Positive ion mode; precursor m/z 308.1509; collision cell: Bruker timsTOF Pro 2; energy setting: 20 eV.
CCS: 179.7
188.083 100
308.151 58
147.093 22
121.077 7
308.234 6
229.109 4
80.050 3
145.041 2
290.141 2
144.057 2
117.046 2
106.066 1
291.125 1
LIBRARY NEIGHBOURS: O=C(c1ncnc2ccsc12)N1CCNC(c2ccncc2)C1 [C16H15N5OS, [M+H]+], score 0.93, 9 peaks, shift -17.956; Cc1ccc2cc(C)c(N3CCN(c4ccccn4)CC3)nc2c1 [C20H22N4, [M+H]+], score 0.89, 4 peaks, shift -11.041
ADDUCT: [M+H]+
CANDIDATE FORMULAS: C11H22ClF4N3 (-0.7 ppm), C17H17N5O (+1.0 ppm), C9H18F5N5O (+1.5 ppm), C10H22N5O4P (+8.7 ppm); 24 CHNOPSFCl formulas within 10 ppm
FORMULA: C17H17N5O
PRECURSOR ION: C17H18N5O+
GROUPS: amide, secondary amine, nitrile, pyridine, piperazine
SMILES: Cc1nc(C(=O)N2CCNC(c3ccncc3)C2)ccc1C#N
